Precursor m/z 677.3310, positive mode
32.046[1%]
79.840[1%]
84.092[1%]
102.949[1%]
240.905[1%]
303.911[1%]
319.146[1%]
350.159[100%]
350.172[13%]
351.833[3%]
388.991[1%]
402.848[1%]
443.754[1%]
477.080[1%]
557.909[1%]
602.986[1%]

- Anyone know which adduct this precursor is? [2M+Na]+
- Which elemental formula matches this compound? C17H21N5O2
- Precursor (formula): C34H42N10NaO4+
- Functional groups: amide, benzene ring, pyrrolidine
- Which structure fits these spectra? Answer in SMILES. Cc1ccc(C2(C)CCN(C(=O)c3cn(CC(N)=O)nn3)C2)cc1
- Which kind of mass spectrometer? Bruker timsTOF Pro 2
- Collision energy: 20 eV
- Collision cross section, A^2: 271.8
